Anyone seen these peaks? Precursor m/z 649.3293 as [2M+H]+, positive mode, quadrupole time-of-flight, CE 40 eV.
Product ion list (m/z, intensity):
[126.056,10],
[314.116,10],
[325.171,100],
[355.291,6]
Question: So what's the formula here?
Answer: C17H25ClN2O2
Question: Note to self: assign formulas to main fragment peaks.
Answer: 126.056 C6H8NO2+
Question: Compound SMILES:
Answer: C(=O)(CCCOc1ccc(Cl)c(C)c1)N1CCC(CNC)C1
